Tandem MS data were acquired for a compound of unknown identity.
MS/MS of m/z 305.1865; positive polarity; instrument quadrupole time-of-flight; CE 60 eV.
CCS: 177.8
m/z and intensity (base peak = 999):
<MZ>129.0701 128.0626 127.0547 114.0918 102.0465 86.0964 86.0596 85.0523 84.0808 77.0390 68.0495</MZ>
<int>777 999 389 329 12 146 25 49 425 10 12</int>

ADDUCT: [M+H]+
FORMULA: C17H24N2O3
GROUPS: amide; alcohol; tertiary amine; benzene ring; morpholine
SMILES: CCN1CCOC(C(=O)NCC2(O)Cc3ccccc3C2)C1
